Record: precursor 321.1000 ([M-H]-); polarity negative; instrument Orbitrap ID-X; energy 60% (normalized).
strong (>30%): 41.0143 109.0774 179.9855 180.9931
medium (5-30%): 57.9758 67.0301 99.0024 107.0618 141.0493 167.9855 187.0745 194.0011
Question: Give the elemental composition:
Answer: C12H17F3N4OS
Question: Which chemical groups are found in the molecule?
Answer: amide; piperidine; trifluoromethyl
Question: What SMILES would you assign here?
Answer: CCCNC(=O)C1CCCN(c2nc(C(F)(F)F)ns2)C1
